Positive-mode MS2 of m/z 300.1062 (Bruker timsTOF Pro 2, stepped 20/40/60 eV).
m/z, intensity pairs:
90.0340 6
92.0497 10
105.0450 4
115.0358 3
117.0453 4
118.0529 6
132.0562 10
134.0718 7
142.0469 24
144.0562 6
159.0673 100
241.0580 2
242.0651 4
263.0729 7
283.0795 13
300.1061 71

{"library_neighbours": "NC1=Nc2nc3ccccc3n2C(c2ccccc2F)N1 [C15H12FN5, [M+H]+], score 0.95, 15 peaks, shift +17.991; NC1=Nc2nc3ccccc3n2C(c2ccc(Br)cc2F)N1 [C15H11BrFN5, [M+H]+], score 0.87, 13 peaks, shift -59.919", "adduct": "[M+H]+", "formula": "C15H11F2N5", "groups": "guanidine, benzene ring, imidazole, aryl fluoride", "smiles": "NC1=Nc2nc3ccccc3n2C(c2ccc(F)cc2F)N1"}
